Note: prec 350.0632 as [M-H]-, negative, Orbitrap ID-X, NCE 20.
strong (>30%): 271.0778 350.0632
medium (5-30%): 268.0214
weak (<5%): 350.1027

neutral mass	351.0711
formula	C15H17N3O3S2
smiles	C=CCCC(=O)Nc1nc(-c2ccc(NS(C)(=O)=O)cc2)cs1
